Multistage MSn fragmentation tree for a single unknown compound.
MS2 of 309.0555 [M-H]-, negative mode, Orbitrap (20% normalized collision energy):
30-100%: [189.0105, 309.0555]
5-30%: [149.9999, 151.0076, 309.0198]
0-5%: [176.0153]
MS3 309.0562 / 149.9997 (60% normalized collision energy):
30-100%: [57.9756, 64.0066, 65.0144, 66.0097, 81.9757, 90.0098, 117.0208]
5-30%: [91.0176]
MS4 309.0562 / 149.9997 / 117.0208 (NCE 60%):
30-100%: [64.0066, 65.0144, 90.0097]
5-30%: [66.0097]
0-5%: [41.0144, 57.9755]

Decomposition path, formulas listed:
C14H9N6OS-, minus C9H7N2O gives C5H2N4S-, minus HS gives C5HN4-
1. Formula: C14H10N6OS
2. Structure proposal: c1ccc(-c2nnc(CSc3ncnc4nc[nH]c34)o2)cc1
